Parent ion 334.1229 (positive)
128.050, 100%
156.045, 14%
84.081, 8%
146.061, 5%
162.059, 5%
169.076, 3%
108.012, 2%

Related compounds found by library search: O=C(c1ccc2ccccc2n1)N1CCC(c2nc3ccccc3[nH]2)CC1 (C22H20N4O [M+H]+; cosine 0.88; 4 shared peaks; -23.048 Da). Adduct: [M+H]+. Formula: C16H19N3O3S. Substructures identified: amide; sulfonamide; benzene ring; pyridine; pyrrolidine. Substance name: N-[(1-methanesulfonylpyrrolidin-3-yl)methyl]isoquinoline-3-carboxamide. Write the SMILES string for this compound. CS(=O)(=O)N1CCC(CNC(=O)c2cc3ccccc3cn2)C1. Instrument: Bruker timsTOF Pro 2. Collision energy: 40 eV. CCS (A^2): 172.4.
